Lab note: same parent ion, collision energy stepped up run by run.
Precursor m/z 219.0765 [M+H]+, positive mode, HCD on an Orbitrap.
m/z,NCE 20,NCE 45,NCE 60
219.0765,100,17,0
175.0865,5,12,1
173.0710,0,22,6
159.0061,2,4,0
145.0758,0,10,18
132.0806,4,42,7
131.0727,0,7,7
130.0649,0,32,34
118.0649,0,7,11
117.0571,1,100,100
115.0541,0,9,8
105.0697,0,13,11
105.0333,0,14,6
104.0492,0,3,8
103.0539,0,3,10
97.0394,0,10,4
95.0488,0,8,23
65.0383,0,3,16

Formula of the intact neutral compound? C11H10N2O3. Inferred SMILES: Cc1c[nH]c(=O)n1-c1ccc(C(=O)O)cc1.
